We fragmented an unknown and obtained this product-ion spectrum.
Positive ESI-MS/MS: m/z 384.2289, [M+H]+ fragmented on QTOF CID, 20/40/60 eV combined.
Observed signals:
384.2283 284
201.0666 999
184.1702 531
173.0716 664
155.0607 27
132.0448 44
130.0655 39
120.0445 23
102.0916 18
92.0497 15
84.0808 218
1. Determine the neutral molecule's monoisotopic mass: 383.2209
2. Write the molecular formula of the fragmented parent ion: C22H30N3O3+
3. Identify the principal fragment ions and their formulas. 201.0666 C11H9N2O2+, 184.1702 C11H22NO+, 173.0716 C10H9N2O+, 130.0655 C9H8N+, 84.0808 C5H10N+
4. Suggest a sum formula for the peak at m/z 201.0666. C11H9N2O2+
5. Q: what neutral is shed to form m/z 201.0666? C11H21NO
6. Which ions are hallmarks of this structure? 84.0808 = tetrahydropyridinium (piperidine type)
7. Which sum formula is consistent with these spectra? C22H29N3O3
8. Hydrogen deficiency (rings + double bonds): 10
9. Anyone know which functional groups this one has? amide, benzene ring, piperidine, pyrimidine
10. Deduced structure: C1CCCC(OC2CCN(C(=O)CCc3nc4ccccc4c(=O)[nH]3)CC2)C1
